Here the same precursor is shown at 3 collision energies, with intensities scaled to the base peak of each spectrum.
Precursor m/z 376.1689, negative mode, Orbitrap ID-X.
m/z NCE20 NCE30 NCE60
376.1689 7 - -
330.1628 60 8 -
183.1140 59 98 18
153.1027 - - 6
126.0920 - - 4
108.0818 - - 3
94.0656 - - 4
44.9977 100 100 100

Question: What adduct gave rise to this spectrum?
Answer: [M+HCOO]-
Question: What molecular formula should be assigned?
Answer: C15H23F2N3O3
Question: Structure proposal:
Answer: CNC(=O)C12CCOCC1CN(C(=O)NC1CCC(F)(F)C1)C2
Question: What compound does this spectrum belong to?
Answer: rac-(3aR,7aR)-N2-(3,3-difluorocyclopentyl)-N7a-methyl-octahydropyrano[3,4-c]pyrrole-2,7a-dicarboxamide
